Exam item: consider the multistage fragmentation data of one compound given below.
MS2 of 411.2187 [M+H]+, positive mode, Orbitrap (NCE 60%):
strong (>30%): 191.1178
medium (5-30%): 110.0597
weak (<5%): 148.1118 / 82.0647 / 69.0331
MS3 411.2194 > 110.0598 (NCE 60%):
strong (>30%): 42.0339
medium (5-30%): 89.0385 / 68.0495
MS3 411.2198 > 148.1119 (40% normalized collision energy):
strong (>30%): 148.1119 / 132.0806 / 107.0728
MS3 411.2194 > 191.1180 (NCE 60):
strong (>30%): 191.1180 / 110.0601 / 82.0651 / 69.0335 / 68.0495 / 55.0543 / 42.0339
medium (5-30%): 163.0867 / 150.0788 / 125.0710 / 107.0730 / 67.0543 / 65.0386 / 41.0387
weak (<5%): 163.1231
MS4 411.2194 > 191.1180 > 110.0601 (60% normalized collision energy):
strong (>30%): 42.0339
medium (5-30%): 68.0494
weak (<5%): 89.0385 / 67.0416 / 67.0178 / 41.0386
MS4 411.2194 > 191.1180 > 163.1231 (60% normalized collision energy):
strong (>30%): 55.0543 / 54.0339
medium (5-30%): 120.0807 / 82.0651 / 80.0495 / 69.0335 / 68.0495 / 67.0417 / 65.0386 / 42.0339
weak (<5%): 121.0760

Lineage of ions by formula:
C23H28FN4O2+ -(C12H13FN2O)-> C11H15N2O+ -(CO)-> C10H15N2+
Q: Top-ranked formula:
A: C23H27FN4O2
Q: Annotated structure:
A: Cc1nc2n(c(=O)c1CCN1CCC(c3noc4cc(F)ccc34)CC1)CCCC2
Q: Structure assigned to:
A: risperidone
